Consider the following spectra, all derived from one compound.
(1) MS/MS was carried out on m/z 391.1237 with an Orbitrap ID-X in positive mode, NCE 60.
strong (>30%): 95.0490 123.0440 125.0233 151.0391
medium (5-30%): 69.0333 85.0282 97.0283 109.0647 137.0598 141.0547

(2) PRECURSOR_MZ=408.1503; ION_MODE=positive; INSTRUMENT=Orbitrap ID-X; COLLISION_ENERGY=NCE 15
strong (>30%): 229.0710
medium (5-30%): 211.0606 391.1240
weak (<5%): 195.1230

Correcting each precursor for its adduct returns 390.1164 from 391.1237 as [M+H]+; 390.1165 from 408.1503 as [M+NH4]+.
1. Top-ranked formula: C16H22O11
2. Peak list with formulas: from the [M+H]+ precursor, 151.0391 C8H7O3+, 125.0233 C6H5O3+, 123.0440 C7H7O2+, 95.0490 C6H7O+, 85.0282 C4H5O2+
3. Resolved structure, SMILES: CC1OC(=O)CC2C(C(=O)O)=COC(OC3OC(CO)C(O)C(O)C3O)C12
4. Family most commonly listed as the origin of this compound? Oleaceae
